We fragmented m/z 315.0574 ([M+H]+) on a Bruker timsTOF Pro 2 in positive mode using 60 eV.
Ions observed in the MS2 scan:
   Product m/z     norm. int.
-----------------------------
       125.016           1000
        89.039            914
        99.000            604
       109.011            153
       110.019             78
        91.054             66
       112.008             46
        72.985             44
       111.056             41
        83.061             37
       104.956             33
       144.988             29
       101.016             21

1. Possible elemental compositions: C13H15ClN2O3S (+3.0 ppm), C7H15F4N2O3PS (+7.7 ppm), C12H4F2N8O (+8.0 ppm), C14H16ClO4P (+8.4 ppm); 86 CHNOPSFCl formulas within 10 ppm
2. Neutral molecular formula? C13H15ClN2O3S
3. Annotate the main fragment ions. 111.056 C5H7N2O+; 110.019 C6H6S+; 109.011 C6H5S+; 91.054 C7H7+; 89.039 C7H5+
4. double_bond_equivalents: 7
5. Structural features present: sulfonamide, benzene ring, aryl chloride
6. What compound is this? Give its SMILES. CCc1onc(C)c1NS(=O)(=O)c1cc(C)ccc1Cl
